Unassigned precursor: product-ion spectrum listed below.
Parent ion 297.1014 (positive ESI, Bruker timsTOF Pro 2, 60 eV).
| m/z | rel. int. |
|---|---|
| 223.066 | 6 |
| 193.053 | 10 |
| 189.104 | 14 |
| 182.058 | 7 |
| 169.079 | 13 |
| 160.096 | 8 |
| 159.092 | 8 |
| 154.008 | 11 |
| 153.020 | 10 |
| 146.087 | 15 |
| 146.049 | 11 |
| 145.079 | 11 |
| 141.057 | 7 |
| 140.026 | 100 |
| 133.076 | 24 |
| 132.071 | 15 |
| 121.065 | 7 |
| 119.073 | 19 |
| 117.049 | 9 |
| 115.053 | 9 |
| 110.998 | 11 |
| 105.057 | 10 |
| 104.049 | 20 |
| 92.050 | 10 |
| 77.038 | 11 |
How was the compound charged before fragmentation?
[M+H]+
Give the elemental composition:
C14H17ClN2O3
Substructures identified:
ester; lactam; aniline nitrogen; benzene ring; aryl chloride
Resolved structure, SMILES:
CCOC(=O)CNc1cc(N2CCCC2=O)ccc1Cl
